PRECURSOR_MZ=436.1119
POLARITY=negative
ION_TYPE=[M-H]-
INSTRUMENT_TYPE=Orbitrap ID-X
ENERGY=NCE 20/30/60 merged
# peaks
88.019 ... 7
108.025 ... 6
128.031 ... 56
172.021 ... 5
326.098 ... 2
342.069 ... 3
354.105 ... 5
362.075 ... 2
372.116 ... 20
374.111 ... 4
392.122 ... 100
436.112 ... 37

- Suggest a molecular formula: C22H22ClF2NO4
- Which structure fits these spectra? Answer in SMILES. CC1(C)CCC(C)(C)c2c1cc(C(=O)Nc1cc(F)c(C(=O)O)c(F)c1)c(O)c2Cl
